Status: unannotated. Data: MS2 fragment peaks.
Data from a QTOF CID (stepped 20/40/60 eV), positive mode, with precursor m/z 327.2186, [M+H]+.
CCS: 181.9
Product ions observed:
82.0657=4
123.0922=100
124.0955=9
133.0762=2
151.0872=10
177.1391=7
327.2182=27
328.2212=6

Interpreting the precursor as [M+H]+ gives M = 327.2186 - 1.0073, i.e. 326.2113 Da.
Note: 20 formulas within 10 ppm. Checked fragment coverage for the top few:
C16H27FN4O2 -1.5 ppm, 90%
C19H26N4O +2.0 ppm, 90%
C17H31N2O2P -3.0 ppm, 90%
C18H31ClN2O -3.6 ppm, 88%
C16H30N4OS -8.3 ppm, 90%
Equal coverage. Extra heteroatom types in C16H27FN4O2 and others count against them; C19H26N4O stands (+2.0 ppm, RDBE 9).
Breaking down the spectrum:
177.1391 C11H17N2+, loss of C8H10N2O
151.0872 C8H11N2O+, loss of C11H16N2
123.0922 C7H11N2+, loss of C12H16N2O
82.0657 C5H8N+, loss of C14H19N3O
Which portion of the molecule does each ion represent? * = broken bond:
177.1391 *N1CC(C(C)C)Nc2ccccc21
151.0872 *C(=O)Cc1c(C)nn(C)c1C
123.0922 *Cc1c(C)nn(C)c1C
82.0657 *CC(N*)C(C)C
Match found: C19H26N4O / Cc1nn(C)c(C)c1CC(=O)N1CC(C(C)C)Nc2ccccc21
